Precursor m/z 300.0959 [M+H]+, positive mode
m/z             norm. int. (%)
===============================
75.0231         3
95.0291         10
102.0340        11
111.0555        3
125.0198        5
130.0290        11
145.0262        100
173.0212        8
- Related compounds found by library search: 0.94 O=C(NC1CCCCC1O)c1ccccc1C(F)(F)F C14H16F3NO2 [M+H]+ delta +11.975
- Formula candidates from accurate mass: C13H12F3N3O2 (+1.5 ppm), C10H13F4N3O3 (-2.3 ppm), C9H19FN3O3PS (+5.8 ppm), C7H15ClFN7O3 (-7.6 ppm), C10H21NO5S2 (+8.4 ppm); 39 CHNOPSFCl formulas within 10 ppm
- From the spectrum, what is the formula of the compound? C13H12F3N3O2
- What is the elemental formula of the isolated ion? C13H13F3N3O2+
- rdbe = 8
- Predicted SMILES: Cc1noc(CCNC(=O)c2ccccc2C(F)(F)F)n1
- Give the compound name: N-[2-(3-methyl-1,2,4-oxadiazol-5-yl)ethyl]-2-(trifluoromethyl)benzamide
- Instrument: Bruker timsTOF Pro 2
- Collision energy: 60 eV
- CCS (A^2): 157.0
